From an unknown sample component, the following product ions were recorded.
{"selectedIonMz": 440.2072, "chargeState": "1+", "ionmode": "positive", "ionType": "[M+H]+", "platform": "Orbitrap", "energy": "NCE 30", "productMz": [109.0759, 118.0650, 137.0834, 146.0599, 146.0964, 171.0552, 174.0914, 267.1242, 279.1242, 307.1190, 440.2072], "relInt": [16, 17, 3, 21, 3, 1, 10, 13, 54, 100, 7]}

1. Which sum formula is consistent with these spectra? C26H25N5O2
2. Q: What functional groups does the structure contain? amide, benzene ring, pyrazole, pyrimidine
3. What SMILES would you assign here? Cc1cc(C)n(-c2nc(-c3ccccc3)cc(=O)n2CC(=O)N2CCCc3ccccc32)n1
